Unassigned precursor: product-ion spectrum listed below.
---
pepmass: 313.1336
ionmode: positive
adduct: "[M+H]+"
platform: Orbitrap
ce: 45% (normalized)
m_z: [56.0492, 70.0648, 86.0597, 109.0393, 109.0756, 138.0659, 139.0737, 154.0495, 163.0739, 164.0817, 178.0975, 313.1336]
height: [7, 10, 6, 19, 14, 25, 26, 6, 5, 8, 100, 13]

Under [M+H]+, neutral M equals 313.1336 - 1.0073 = 312.1263 Da.
20 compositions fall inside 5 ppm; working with C13H20N4O3S (+2.3 ppm; RDBE 6).
What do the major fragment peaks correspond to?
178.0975 C9H12N3O+, loss of C4H9NO2S
164.0817 C8H10N3O+, loss of C5H11NO2S
139.0737 C6H9N3O+, loss of C7H12NO2S
138.0659 C6H8N3O+, loss of C7H13NO2S
109.0393 C5H5N2O+, loss of C8H16N2O2S
70.0648 C4H8N+, loss of C9H13N3O3S; pyrrolinium (proline/pyrrolidine immonium)
56.0492 C3H6N+, loss of C10H15N3O3S
Structural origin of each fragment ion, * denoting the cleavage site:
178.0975 *C1CCN(c2nccc(OC)n2)C1
109.0393 *c1nccc(OC)n1
70.0648 *C1CCN(*)C1
All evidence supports C13H20N4O3S with the connectivity COc1ccnc(N2CCC(N(C)S(=O)(=O)C3CC3)C2)n1.
